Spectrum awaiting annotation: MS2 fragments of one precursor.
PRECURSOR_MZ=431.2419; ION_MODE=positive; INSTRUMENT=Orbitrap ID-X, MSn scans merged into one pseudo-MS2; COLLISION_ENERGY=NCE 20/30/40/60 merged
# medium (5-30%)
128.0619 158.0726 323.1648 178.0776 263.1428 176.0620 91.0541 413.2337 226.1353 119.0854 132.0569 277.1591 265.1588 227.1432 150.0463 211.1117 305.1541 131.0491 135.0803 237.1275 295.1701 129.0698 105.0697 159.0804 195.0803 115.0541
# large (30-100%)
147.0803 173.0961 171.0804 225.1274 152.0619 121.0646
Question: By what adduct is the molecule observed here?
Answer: [M+H]+
Question: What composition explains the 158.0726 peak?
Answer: C11H10O+
Question: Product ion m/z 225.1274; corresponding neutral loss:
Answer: C9H18O5
Question: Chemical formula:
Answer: C25H34O6
Question: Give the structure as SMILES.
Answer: CCCC1OC2CC3C4CCC5=CC(=O)C=CC5(C)C4C(O)CC3(C)C2(C(=O)CO)O1
Question: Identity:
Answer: budesonide
